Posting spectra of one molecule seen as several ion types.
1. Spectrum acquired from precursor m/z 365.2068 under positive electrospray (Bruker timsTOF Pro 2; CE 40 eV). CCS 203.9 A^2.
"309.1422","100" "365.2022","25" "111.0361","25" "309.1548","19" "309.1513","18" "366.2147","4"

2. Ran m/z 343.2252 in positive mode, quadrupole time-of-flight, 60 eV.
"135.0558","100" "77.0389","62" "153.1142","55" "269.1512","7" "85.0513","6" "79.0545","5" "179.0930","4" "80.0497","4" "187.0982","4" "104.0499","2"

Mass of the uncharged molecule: 342.2176 from 365.2068 as [M+Na]+, 342.2179 from 343.2252 as [M+H]+.
Q: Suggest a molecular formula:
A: C18H26N6O
Q: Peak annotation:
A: from the [M+Na]+ precursor, 309.1548 C15H20N5NaO+; 309.1422 C14H18N6NaO+
Q: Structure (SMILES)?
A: CC(C)(C)n1nc(C(=O)Nc2nnc(C3CCCC3)[nH]2)cc1C1CC1
